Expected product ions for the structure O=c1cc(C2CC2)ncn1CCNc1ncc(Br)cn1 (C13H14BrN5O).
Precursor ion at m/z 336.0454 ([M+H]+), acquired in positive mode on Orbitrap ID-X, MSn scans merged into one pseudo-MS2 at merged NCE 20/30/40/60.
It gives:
65.0385:9 92.0493:8 93.0572:5 157.9598:5 163.0865:100 172.9709:6 199.9816:57 336.0452:24
